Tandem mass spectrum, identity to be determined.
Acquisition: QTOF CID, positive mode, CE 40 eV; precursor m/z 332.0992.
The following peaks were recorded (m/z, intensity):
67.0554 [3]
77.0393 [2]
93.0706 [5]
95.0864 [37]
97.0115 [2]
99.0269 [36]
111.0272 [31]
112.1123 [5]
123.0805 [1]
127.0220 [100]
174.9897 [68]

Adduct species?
[M+H]+
Neutral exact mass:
331.0912
Ion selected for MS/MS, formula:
C14H22NO4S2+
Fragment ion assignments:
174.9897 C6H7O2S2+, 111.0272 C6H7S+, 99.0269 C5H7S+, 95.0864 C7H11+, 93.0706 C7H9+
Label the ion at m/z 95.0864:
C7H11+
The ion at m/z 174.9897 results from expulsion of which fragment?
C8H15NO2
Top-ranked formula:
C14H21NO4S2
What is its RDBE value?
5
Substructures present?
carboxylic acid; sulfonamide; thiophene
Resolved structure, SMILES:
Cc1cc(S(=O)(=O)NCC2CCC(C(=O)O)CC2)sc1C
